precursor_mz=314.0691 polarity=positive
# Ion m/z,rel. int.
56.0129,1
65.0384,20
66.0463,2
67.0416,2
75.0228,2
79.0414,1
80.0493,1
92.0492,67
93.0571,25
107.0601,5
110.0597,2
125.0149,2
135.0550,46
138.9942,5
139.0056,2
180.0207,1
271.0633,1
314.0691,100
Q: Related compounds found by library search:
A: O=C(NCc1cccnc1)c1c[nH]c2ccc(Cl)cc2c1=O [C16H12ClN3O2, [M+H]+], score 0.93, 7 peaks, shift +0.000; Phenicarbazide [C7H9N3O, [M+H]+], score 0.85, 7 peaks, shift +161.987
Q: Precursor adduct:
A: [M+H]+
Q: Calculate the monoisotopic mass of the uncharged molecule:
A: 313.0618
Q: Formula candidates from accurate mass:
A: C16H12ClN3O2 (+0.1 ppm), C9H11F4N5OS (-0.7 ppm), C8H14Cl2FN7O (-0.9 ppm), C10H17Cl2F4NO (-1.6 ppm), C11H12ClF4N3O (+4.2 ppm); 29 CHNOPSFCl formulas within 5 ppm
Q: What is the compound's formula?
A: C16H12ClN3O2
Q: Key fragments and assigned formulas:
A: 135.0550 C7H7N2O+; 107.0601 C6H7N2+; 93.0571 C6H7N+; 92.0492 C6H6N+
Q: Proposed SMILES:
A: O=C(NCc1cccnc1)c1cc(-c2ccccc2Cl)on1
Q: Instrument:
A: Orbitrap ID-X, MSn scans merged into one pseudo-MS2
Q: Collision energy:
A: NCE 20/40/45/60 merged
